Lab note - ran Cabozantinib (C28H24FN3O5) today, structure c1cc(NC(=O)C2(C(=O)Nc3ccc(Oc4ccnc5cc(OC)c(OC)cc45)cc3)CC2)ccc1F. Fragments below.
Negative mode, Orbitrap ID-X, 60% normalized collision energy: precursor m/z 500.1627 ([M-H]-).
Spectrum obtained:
| m/z | rel. int. | ion |
|---|---|---|
| 78.035 | 8 | C5H4N- |
| 106.029 | 9 | C6H4NO- |
| 107.037 | 11 | C6H5NO- |
| 110.041 | 100 | C6H5FN- |
| 128.050 | 5 | C9H6N- |
| 136.020 | 7 | C7H3FNO- |
| 174.056 | 14 | C10H8NO2- |
| 175.063 | 6 | C10H9NO2- |
| 176.051 | 10 | C10H7FNO- |
| 178.067 | 34 | C10H9FNO- |
| 188.035 | 5 | C10H6NO3- |
| 188.071 | 10 | C11H10NO2- |
| 189.043 | 6 | C10H7NO3- |
| 252.089 | 6 |  |
| 265.061 | 10 | C15H9N2O3- |
| 279.077 | 6 | C16H11N2O3- |
| 280.084 | 23 | C16H12N2O3- |
| 295.108 | 10 | C17H15N2O3- |
| 305.092 | 6 | C18H13N2O3- |
| 307.072 | 12 | C17H11N2O4- |
